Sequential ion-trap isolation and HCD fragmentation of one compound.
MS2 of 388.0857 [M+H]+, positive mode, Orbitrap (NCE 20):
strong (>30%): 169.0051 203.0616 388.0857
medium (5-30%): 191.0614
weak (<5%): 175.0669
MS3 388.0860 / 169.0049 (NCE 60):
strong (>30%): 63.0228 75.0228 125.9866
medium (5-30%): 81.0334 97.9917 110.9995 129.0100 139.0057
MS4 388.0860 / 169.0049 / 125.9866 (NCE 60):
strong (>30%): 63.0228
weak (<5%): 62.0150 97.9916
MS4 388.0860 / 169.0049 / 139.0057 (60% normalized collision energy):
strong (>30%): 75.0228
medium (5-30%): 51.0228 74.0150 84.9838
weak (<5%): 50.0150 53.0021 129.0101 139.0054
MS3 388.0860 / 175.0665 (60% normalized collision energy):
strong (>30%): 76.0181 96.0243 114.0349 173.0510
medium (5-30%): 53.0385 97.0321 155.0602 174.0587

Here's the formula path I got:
C19H16ClFN3O3+, minus C11H10FN3O gives C8H6ClO2+, minus C2H3O gives C6H3ClO+
C19H16ClFN3O3+, minus C9H8ClNO3 gives C10H8FN2+
Formula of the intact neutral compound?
C19H15ClFN3O3
Structure, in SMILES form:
COc1ccc(Cl)cc1C(=O)N1CCc2nc3ccc(F)cn3c(=O)c2C1
